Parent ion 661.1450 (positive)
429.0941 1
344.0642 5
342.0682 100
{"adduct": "[2M+Na]+", "formula": "C15H14FN3O2S", "fragments": "342.0682 C15H14FN3NaO2S+", "instrument": "Bruker timsTOF Pro 2", "collision_energy": "20 eV", "ccs": "234.8"}
